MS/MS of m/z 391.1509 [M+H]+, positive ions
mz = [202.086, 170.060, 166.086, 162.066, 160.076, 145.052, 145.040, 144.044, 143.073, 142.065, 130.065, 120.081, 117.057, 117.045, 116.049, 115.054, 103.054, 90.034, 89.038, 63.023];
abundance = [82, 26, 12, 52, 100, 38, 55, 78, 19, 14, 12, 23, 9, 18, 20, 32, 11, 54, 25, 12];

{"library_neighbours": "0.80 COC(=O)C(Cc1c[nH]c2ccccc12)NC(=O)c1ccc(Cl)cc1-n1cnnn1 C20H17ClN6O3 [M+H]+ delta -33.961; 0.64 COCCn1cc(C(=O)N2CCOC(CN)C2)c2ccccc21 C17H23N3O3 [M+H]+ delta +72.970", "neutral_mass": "390.1440", "formula": "C20H18N6O3", "fragments": "202.086 C12H12NO2+, 160.076 C10H10NO+, 145.052 C9H7NO+, 144.044 C9H6NO+, 90.034 C6H4N+", "diagnostic_ions": "130.065 = indolylmethyl (quinolinium)", "class": "Benzene and substituted derivatives", "groups": "ester; amide; methoxy; benzene ring; indole", "smiles": "COC(=O)C(Cc1c[nH]c2ccccc12)NC(=O)c1ccccc1-n1cnnn1", "instrument": "Orbitrap ID-X, MSn scans merged into one pseudo-MS2", "collision_energy": "NCE 15/20/40/60 merged"}
